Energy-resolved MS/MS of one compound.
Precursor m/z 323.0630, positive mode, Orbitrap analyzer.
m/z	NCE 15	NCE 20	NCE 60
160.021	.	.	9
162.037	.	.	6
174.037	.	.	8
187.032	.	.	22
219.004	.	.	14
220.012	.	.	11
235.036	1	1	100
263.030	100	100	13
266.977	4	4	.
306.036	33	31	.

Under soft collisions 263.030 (C12H11N2OS2+) leads; under hard collisions 235.036 (C11H11N2S2+) leads.
Ionization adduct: [M+H]+. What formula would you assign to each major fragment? 306.036 C13H12N3O2S2+; 263.030 C12H11N2OS2+; 235.036 C11H11N2S2+; 220.012 C10H8N2S2+; 219.004 C10H7N2S2+; 187.032 C10H7N2S+. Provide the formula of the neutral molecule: C13H14N4O2S2. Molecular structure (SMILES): NC(=O)NC(=O)CSc1ncnc2sc3c(c12)CCCC3.
